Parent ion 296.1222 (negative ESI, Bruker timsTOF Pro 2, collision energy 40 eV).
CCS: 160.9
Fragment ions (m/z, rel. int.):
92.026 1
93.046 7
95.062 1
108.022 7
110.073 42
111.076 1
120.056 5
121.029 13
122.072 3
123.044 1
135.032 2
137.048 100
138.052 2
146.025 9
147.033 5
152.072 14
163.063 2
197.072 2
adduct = [M-H]-
formula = C14H17F2N3O2
smiles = COc1ccc(OC(F)F)c(CNC(C)c2ncc[nH]2)c1
